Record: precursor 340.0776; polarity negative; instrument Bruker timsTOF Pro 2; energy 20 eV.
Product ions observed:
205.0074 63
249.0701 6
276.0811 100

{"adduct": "[M-H]-", "formula": "C14H16FN3O4S", "fragments": "276.0811 C13H14N3O2S-", "smiles": "CC(C)c1nn(C)cc1NS(=O)(=O)c1cccc(C(=O)O)c1F"}
